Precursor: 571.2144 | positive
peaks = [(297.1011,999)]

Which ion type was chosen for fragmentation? [2M+Na]+
Monoisotopic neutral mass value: 274.1118
What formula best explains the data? C15H15FN2O2
Peak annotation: 297.1011 C15H15FN2NaO2+
Equivalents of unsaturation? 9
MS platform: Bruker timsTOF Pro 2
Energy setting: 20/40 eV combined
CCS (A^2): 255.2
